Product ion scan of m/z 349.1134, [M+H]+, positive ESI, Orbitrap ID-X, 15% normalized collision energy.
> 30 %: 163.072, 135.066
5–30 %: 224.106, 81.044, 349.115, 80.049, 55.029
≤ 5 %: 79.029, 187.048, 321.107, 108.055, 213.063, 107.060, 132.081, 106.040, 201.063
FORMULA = C14H11F3N8
SMILES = C(Cn1c(C(F)(F)F)nc2ccccc21)Nc1ccc2nnnn2n1
